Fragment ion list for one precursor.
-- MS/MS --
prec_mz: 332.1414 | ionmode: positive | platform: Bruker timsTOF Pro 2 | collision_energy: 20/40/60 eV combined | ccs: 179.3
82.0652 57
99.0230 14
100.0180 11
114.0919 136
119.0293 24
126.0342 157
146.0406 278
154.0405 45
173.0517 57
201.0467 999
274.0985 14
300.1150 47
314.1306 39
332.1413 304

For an [M+H]+ ion, the uncharged species has mass 332.1414 - 1.0073 = 331.1341 Da.
Got 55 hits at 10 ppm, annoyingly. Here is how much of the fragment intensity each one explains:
C18H22NO3P +1.2 ppm, 82%
C8H20F2N7O3P +2.4 ppm, 97%
C11H26ClN3O4S +2.6 ppm, 84%
C17H18FN3O3 +2.7 ppm, 99%
C10H26N3O5PS +3.2 ppm, 87%
Coverage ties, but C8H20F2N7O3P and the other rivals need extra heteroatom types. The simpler C17H18FN3O3 is right (+2.7 ppm; RDBE 10).
Main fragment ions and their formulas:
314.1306 C17H17FN3O2+, loss of water (H2O)
300.1150 C16H15FN3O2+, loss of methanol (CH4O)
201.0467 C11H6FN2O+, loss of C6H13NO2
173.0517 C10H6FN2+, loss of C7H13NO3
146.0406 C9H5FN+, loss of C8H14N2O3
114.0919 C6H12NO+, loss of C11H7FN2O2
82.0652 C5H8N+, loss of C12H11FN2O3
Bond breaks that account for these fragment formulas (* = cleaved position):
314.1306 *CC1CC(OC)CN1C(=O)c1ccc(-c2cncnc2)cc1F
201.0467 *C(=O)c1ccc(-c2cncnc2)cc1F
173.0517 *c1ccc(-c2cncnc2)cc1F
114.0919 *CC1CC(OC)CN1*
Identified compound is [(2S,4R)-1-[2-fluoro-4-(pyrimidin-5-yl)benzoyl]-4-methoxypyrrolidin-2-yl]methanol; C17H18FN3O3; COC1CC(CO)N(C(=O)c2ccc(-c3cncnc3)cc2F)C1
